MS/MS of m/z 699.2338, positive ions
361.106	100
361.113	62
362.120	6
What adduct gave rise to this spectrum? [2M+Na]+. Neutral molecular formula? C15H19FN4O2S. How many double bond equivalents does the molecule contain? 8. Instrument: Bruker timsTOF Pro 2. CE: 20 eV. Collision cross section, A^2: 256.0.
